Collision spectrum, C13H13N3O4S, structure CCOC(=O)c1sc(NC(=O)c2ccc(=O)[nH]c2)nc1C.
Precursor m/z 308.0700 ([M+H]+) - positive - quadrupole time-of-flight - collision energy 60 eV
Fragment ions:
Strong (above 30% of base peak): 78.0343 [C5H4N+] 94.0291 [C5H4NO+] 115.0330 [C4H7N2S+] 122.0244 [C6H4NO2+] 159.0225 [C5H7N2O2S+] 185.0020 [C6H5N2O3S+]
Medium (5-30%): 66.0343 [C4H4N+] 73.0110 79.0180 [C5H3O+] 85.0287 88.0215 96.0446 [C5H6NO+] 114.0019 [C4H4NOS+] 141.0123 [C5H5N2OS+] 191.0281 235.0179
Collision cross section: 171.7
